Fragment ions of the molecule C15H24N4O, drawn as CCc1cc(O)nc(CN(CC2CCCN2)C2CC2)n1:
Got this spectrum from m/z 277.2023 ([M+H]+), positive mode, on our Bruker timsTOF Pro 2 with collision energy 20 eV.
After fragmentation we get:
MZ = 84.081 112.112 124.112 126.128 139.124 140.130 153.139 194.129 208.144 218.129 220.145 277.203
RA = 0.318 1.000 0.672 0.044 0.189 0.168 0.204 0.900 0.144 0.069 0.056 0.509
ann = [C5H10N+] [C7H14N+] [C8H14N+] [C8H16N+] [C8H15N2+] [C8H16N2+] [C9H17N2+] [C10H16N3O+] [C11H18N3O+] [C12H16N3O+] [C12H18N3O+] [C15H25N4O+]
